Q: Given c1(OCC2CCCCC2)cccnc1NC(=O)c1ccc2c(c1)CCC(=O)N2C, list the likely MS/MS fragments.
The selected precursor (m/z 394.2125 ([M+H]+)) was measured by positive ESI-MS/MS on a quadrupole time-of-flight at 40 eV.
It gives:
  188.0716	100% (C11H10NO2+)
  280.1084	6% (C16H14N3O2+)
  298.1191	7% (C16H16N3O3+)
CCS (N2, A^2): 203.8
